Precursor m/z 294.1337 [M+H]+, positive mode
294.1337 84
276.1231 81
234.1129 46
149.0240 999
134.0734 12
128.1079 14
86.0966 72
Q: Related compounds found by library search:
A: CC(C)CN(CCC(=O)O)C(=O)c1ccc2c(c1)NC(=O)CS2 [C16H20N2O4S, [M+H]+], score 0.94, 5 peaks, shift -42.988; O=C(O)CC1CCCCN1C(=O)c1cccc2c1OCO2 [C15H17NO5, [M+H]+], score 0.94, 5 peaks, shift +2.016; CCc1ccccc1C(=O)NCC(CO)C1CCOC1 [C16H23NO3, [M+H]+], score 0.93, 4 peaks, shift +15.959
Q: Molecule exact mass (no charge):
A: 293.1263
Q: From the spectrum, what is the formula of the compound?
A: C15H19NO5
Q: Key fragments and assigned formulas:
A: 276.1231 C15H18NO4+, 149.0240 C8H5O3+, 86.0966 C5H12N+
Q: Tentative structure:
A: CC(C)CN(CCC(=O)O)C(=O)c1cccc2c1OCO2
Q: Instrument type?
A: Bruker timsTOF Pro 2
Q: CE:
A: 20 eV
Q: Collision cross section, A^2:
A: 163.1
